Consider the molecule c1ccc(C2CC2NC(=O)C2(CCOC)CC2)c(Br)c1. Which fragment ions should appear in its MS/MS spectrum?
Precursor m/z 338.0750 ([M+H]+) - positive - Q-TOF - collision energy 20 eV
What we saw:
338.076 (18, C16H21BrNO2+), 306.049 (100, C15H17BrNO+), 194.981 (14, C9H8Br+), 127.076 (99, C7H11O2+), 116.063 (18, C9H8+), 95.050 (6, C6H7O+), 85.066 (29, C5H9O+)
Collision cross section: 170.8
